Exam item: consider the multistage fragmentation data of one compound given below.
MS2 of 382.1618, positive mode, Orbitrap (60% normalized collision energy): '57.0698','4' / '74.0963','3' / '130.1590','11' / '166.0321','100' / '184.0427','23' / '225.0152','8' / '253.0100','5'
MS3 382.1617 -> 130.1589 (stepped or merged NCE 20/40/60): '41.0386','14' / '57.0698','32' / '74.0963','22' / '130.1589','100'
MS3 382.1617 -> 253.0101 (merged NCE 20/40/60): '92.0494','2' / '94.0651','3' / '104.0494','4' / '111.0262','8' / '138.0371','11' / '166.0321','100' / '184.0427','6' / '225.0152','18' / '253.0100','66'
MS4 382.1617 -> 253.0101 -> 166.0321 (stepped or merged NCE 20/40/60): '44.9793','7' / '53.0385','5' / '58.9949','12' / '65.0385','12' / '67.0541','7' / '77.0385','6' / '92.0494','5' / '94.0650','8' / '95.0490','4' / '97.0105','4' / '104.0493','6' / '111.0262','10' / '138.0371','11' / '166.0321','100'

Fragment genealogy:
C18H28N3O2S2+ -(C10H8N2O2S2)-> C8H20N+
C18H28N3O2S2+ -(C8H19N)-> C10H9N2O2S2+
Adduct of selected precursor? [M+H]+. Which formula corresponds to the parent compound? C18H27N3O2S2. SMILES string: CCCCN(CCCC)C(=O)CSc1nc2sc(C)c(C)c2c(=O)[nH]1.
